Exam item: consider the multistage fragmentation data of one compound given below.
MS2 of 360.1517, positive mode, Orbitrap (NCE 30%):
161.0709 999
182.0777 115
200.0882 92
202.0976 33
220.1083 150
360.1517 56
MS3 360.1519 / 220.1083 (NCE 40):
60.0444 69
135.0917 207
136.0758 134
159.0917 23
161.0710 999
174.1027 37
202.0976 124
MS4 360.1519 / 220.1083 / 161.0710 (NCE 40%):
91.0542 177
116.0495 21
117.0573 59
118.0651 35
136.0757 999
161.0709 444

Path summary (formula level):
C19H20F2N3O2+, minus C8H6F2 gives C11H14N3O2+, minus C2H5NO gives C9H9N2O+
ADDUCT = [M+H]+
FORMULA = C19H19F2N3O2
SMILES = C1CCc2nc(NC(=O)N3CC(O)CC3c3ccc(F)c(F)c3)ccc21
